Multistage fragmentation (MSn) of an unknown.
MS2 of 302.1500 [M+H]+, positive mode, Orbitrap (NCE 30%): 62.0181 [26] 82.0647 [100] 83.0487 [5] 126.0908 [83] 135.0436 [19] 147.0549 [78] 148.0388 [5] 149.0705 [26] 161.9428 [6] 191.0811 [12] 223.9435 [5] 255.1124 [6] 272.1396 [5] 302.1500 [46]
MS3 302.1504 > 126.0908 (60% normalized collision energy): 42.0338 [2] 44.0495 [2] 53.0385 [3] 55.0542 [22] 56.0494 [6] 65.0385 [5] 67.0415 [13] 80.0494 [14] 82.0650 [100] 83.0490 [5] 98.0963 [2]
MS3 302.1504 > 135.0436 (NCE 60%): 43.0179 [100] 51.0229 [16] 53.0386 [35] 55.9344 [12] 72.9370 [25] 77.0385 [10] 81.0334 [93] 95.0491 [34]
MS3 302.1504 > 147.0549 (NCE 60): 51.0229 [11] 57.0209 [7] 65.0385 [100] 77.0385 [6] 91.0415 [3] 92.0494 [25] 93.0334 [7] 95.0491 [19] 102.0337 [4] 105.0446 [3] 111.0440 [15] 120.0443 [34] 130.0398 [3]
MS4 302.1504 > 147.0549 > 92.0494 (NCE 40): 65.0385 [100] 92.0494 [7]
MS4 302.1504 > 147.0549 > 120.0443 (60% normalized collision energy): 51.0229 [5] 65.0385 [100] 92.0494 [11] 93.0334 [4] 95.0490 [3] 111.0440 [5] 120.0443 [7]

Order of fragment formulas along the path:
C16H20N3O3+ -(C8H13N3O)-> C8H7O2+
C16H20N3O3+ -(C8H13NO2)-> C8H7N2O+ -(C2HNO)-> C6H6N+
C16H20N3O3+ -(C8H13NO2)-> C8H7N2O+ -(CHN)-> C7H6NO+
Q: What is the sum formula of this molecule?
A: C16H19N3O3
Q: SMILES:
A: c1ccc2c(c1)OCC(c1noc(CC3CCNCC3)n1)O2
